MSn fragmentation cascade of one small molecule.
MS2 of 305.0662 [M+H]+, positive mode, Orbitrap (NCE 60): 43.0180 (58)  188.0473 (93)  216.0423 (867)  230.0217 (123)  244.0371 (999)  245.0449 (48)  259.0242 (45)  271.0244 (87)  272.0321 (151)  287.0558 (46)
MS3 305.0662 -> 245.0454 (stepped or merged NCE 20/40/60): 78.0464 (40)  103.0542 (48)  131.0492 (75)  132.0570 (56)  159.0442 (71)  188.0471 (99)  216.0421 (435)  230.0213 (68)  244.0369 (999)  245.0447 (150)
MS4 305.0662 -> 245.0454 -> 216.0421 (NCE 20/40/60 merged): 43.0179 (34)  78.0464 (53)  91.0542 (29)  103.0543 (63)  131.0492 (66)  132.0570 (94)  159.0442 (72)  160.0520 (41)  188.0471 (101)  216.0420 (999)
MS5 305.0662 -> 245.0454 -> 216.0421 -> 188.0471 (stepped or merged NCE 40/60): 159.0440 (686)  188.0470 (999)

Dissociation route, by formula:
C15H13O7+ -(C2H4O2)-> C13H9O5+ -(CHO)-> C12H8O4+ -(CO)-> C11H8O3+
- What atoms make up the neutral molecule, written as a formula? C15H12O7
- To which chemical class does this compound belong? Benzopyrans / 1-benzopyrans
- Structure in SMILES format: COc1cc2oc3c(c(=O)c2c(C(=O)O)c1O)COC(C)=C3
